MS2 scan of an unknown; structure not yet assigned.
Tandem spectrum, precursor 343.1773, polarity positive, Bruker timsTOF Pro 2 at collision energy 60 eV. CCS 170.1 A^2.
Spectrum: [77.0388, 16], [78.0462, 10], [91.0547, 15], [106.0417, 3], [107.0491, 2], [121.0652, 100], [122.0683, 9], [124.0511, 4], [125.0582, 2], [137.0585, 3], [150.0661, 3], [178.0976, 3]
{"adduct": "[M+H]+", "formula": "C18H22N4O3", "smiles": "COc1ccc(CNC(=O)C2CCN(c3cc(O)ncn3)CC2)cc1"}
